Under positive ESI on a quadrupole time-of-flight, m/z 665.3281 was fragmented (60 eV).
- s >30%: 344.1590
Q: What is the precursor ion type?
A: [2M+Na]+
Q: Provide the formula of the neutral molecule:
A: C16H23N3O4
